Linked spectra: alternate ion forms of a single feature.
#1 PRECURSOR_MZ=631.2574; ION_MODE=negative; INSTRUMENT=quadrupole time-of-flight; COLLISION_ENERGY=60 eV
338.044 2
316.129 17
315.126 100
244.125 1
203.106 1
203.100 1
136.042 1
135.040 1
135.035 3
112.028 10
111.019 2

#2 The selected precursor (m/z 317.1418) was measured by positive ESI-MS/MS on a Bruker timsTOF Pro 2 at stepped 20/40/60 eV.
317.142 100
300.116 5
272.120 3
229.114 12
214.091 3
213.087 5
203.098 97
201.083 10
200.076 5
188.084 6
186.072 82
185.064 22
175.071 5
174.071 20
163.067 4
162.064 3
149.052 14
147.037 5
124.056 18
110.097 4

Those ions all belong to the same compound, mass 316.1323 from 631.2574 as [2M-H]-, 316.1345 from 317.1418 as [M+H]+.
MolecularFormula:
C16H17FN4O2
Peak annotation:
from the [M+H]+ precursor, 203.098 C12H12FN2+; 186.072 C12H9FN+; 185.064 C12H8FN+; 174.071 C11H9FN+; 124.056 C7H7FN+
SMILES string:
CC1(C2CCN(c3cccc(F)c3C#N)CC2)NC(=O)NC1=O
